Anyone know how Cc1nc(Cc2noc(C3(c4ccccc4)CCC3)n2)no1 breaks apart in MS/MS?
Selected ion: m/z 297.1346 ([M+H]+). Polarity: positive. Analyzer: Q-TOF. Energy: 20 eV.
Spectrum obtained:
297.135 = 869 "C16H17N4O2+"
269.103 = 387 "C14H13N4O2+"
200.082 = 104
174.092 = 238
159.080 = 69
131.086 = 999 "C10H11+"
117.071 = 295 "C9H9+"
103.055 = 165 "C8H7+"
Collision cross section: 165.2
